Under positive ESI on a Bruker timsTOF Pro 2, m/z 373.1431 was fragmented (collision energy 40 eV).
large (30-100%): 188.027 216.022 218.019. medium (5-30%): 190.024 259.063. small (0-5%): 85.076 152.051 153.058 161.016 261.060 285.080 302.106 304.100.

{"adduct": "[M+H]+", "formula": "C19H21ClN4O2", "smiles": "CCNC(=O)N1CCN(C(=O)c2cncc(-c3ccc(Cl)cc3)c2)CC1"}
